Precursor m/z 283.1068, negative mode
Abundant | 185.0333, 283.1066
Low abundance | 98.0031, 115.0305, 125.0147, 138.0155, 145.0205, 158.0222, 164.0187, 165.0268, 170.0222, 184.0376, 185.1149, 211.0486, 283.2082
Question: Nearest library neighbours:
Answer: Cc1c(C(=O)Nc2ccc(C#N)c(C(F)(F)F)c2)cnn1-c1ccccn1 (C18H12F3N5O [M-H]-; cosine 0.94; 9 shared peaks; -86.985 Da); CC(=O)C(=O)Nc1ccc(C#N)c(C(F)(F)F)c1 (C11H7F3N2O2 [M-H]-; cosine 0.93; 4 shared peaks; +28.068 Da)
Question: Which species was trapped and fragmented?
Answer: [M-H]-
Question: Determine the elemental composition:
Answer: C14H15F3N2O
Question: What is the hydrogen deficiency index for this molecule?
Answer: 7
Question: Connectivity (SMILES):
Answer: N#Cc1ccc(NC2CCCC(O)C2)cc1C(F)(F)F
Question: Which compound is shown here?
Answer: 4-[(3-hydroxycyclohexyl)amino]-2-(trifluoromethyl)benzonitrile
Question: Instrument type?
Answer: Bruker timsTOF Pro 2
Question: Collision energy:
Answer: 20/40/60 eV combined
Question: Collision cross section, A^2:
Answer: 161.6
